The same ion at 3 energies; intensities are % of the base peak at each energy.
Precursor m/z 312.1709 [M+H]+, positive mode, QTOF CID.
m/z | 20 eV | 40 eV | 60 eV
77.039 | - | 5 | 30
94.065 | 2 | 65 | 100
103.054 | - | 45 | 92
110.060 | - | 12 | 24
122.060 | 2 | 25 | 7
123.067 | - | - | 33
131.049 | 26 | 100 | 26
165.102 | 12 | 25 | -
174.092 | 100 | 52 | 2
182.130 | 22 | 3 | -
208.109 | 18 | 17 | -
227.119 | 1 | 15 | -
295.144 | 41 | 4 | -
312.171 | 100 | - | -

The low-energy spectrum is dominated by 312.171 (C18H22N3O2+), the high-energy spectrum by 94.065 (C6H8N+).
FRAGMENTS	295.144 C18H19N2O2+; 227.119 C14H15N2O+; 208.109 C10H14N3O2+; 182.130 C9H16N3O+; 174.092 C11H12NO+; 165.102 C9H13N2O+; 131.049 C9H7O+; 123.067 C7H9NO+
FORMULA	C18H21N3O2
SMILES	Cn1ccc(CN2CCNC(=O)CC2c2ccccc2)cc1=O
